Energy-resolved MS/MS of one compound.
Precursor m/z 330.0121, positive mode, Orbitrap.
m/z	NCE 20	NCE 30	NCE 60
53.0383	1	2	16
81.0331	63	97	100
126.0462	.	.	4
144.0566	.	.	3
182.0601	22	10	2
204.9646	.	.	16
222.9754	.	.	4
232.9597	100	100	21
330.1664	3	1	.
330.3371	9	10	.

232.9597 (C11H6BrO+) rules the low-energy spectrum, and 81.0331 (C5H5O+) rules the high-energy one.
adduct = [M+H]+
fragments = 232.9597 C11H6BrO+, 204.9646 C10H6Br+, 182.0601 C12H8NO+, 81.0331 C5H5O+, 53.0383 C4H5+
formula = C16H12BrNO2
smiles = O=C(NCc1ccco1)c1cccc2c(Br)cccc12
